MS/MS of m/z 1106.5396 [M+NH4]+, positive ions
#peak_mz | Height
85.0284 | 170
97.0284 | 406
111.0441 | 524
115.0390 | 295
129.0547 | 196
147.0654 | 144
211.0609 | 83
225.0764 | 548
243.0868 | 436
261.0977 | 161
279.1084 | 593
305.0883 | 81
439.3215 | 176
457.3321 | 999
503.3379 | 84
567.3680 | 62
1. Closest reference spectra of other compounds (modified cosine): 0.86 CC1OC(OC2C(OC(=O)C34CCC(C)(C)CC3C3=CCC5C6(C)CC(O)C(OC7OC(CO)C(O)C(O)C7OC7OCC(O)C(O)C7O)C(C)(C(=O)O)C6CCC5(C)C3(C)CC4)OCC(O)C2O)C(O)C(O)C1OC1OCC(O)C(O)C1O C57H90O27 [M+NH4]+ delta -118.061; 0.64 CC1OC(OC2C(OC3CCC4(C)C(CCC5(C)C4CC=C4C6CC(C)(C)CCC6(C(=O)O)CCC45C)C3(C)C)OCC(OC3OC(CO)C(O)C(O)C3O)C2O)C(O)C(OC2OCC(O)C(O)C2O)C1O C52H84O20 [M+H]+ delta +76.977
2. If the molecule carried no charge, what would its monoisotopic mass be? 1088.5040
3. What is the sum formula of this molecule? C52H80O24
4. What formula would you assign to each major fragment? 279.1084 C11H19O8+; 243.0868 C11H15O6+; 97.0284 C5H5O2+
5. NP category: Terpenoids > Triterpenoids > Oleanane triterpenoids
6. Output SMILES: C1(C(=O)O)OC(OC2C(O)CC3(C)C(CCC4(C)C3CC=C3C5CC(C)(C)CCC5(C(=O)OC5OCC(O)C(O)C5OC5OC(C)C(OC6OCC(O)C(O)C6O)C(O)C5O)CCC34C)C2(C)C(=O)O)C(O)C(O)C1O
7. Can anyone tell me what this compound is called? 3-GluA-28-Xyl(1-4)Rha(1-2)Ara Medicagenic acid (NMR)
8. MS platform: Orbitrap ID-X
9. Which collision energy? NCE 20%
